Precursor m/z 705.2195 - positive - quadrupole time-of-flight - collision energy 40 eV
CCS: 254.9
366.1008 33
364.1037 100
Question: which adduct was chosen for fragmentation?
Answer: [2M+Na]+
Question: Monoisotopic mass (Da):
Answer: 341.1142
Question: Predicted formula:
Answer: C15H20ClN3O4
Question: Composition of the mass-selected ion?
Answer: C30H40Cl2N6NaO8+
